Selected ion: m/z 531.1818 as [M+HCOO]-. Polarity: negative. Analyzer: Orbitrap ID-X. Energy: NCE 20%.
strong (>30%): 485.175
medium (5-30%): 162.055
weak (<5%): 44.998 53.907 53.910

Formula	C26H26N6O2S
Class	Organoheterocyclic compounds > Diazinanes > Piperazines
Smiles	C=CC(=O)Nc1cccc(Oc2nc(Nc3ccc(N4CCN(C)CC4)cc3)nc3ccsc23)c1
Name	Olmutinib
